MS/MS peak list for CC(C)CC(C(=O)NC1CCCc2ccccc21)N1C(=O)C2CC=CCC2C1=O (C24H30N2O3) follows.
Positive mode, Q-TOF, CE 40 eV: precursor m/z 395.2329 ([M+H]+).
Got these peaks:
| mz | RelativeIntensity |
| ----- | ----- |
| 81.0703 | 3 |
| 91.0545 | 8 |
| 131.0860 | 100 |
| 152.0712 | 39 |
| 164.0710 | 5 |
| 178.0868 | 3 |
| 220.1340 | 21 |
Collision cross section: 197.3
